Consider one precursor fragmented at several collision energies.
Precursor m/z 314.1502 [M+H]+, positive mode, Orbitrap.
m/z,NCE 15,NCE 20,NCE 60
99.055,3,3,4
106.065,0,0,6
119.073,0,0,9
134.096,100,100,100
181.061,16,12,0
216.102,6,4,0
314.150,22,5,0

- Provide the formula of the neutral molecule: C17H19N3O3
- What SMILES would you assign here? CCc1ccc(N2CC(C(=O)Nc3cc(C)on3)CC2=O)cc1
